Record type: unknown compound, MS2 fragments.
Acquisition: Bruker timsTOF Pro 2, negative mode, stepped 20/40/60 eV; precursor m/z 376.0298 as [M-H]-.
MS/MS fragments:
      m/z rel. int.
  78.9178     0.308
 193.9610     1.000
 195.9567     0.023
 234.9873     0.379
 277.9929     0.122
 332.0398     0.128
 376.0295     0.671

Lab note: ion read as [M-H]-, so M = 376.0298 + 1.0073 = 377.0371 Da.
The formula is C16H16BrN3O3 (-1.1 ppm, RDBE 10).
Peak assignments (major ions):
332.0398 C15H15BrN3O-, loss of carbon dioxide (CO2)
277.9929 C11H9BrN3O-, loss of C5H6O2
234.9873 C10H8BrN2-, loss of C6H7NO3
78.9178 Br-, loss of C16H15N3O3; bromide
Give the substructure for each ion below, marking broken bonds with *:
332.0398 *C1CCN(C(=O)c2cc(C)n(-c3ccc(Br)cc3)n2)C1
277.9929 *N(*)C(=O)c1cc(C)n(-c2ccc(Br)cc2)n1
234.9873 *c1cc(C)n(-c2ccc(Br)cc2)n1
ID: Cc1cc(C(=O)N2CCC(C(=O)O)C2)nn1-c1ccc(Br)cc1  FORMULA: C16H16BrN3O3
